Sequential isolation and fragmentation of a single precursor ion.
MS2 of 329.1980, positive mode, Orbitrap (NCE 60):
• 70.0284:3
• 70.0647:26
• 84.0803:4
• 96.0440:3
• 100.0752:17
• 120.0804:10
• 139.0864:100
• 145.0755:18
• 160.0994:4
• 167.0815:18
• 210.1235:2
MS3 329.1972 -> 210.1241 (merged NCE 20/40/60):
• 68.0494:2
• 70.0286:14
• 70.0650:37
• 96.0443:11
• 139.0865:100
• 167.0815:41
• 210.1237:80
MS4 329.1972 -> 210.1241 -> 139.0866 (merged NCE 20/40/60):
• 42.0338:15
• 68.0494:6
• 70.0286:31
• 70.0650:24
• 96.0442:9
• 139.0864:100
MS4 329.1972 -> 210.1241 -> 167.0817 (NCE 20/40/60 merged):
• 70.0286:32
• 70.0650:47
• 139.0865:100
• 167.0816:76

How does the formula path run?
C18H25N4O2+ -(C8H9N)-> C10H16N3O2+ -(C3H5NO)-> C7H11N2O+
C18H25N4O2+ -(C8H9N)-> C10H16N3O2+ -(C2H5N)-> C8H11N2O2+
Question: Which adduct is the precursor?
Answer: [M+H]+
Question: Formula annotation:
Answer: C18H24N4O2
Question: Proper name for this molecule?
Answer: 2-[2-(4-phenyl-1-piperazinyl)ethyl]tetrahydro-1H-pyrrolo[1,2-c]imidazole-1,3(2H)-dione
Question: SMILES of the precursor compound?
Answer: C(CN1CCN(c2ccccc2)CC1)N1C(=O)C2CCCN2C1=O
